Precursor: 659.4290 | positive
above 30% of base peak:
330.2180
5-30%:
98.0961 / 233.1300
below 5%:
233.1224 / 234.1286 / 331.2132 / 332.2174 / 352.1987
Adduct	[2M+H]+
Formula	C19H27N3O2
Smiles	O=C(c1cncc(C(=O)N2CCCCCC2)c1)N1CCCCCC1
Instrument	Bruker timsTOF Pro 2
Collision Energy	60 eV
Ccs	255.7
